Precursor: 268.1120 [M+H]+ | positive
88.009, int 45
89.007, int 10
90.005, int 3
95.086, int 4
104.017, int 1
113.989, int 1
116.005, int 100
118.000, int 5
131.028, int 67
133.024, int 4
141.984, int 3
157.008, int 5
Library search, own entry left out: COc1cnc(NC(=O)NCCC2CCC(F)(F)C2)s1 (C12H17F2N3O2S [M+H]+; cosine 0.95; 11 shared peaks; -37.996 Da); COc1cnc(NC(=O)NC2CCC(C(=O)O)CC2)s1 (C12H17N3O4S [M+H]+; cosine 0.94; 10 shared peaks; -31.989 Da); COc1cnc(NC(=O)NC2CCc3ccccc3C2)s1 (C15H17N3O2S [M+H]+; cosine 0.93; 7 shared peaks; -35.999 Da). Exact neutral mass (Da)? 267.1041. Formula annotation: C12H17N3O2S. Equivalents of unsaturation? 6. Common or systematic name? 1-[(cyclohex-3-en-1-yl)methyl]-3-(5-methoxy-1,3-thiazol-2-yl)urea. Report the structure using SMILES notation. COc1cnc(NC(=O)NCC2CC=CCC2)s1. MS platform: Bruker timsTOF Pro 2. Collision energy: 40 eV. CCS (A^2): 162.6.
